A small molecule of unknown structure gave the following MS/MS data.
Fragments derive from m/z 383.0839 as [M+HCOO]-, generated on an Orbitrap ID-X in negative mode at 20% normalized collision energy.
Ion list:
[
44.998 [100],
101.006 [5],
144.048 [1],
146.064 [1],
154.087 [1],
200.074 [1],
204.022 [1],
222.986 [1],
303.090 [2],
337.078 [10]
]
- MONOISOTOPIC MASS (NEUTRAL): 338.0856
- The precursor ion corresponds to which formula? C17H20ClN2O4S-
- Exercise: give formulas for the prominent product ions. 337.078 C16H18ClN2O2S-
- The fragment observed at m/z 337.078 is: C16H18ClN2O2S-
- Which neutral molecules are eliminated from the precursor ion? CH2O2 (formic acid from the adduct) to 337.078
- Elemental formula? C16H19ClN2O2S
- Double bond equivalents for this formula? 8
- Functional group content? amide, thioether, benzene ring, aryl chloride
- Putative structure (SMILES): CC(C)(C)NC(=O)CSCc1cc(-c2ccc(Cl)cc2)no1
